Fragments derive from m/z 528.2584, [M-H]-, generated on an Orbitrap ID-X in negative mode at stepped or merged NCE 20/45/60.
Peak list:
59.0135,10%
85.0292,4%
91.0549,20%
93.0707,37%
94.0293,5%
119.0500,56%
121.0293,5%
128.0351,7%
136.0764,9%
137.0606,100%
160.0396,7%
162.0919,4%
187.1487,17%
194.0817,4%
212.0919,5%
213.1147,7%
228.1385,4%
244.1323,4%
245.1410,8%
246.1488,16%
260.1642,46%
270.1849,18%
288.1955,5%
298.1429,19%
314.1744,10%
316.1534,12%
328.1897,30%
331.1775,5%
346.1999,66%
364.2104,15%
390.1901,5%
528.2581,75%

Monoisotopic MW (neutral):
529.2676
Which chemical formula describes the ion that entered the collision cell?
C29H38NO8-
What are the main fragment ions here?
260.1642 C16H22NO2-; 137.0606 C8H9O2-; 119.0500 C8H7O-
Peak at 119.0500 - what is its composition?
C8H7O-
Going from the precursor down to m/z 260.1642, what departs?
C13H16O6
Which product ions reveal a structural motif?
59.0135 = acetate or sugar cross-ring ion
Neutral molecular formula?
C29H39NO8
Unsaturation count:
11
Which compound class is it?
Amino acids, peptides, and analogues
Functional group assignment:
carboxylic acid; ester; lactam; methoxy
Write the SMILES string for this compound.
CC=CC=CC=CC(=O)OC1C(OC)C2=C(C(=O)N(C(CCC(=O)O)C(=O)O)C2)C2(C)CCCC(C)(C)C12
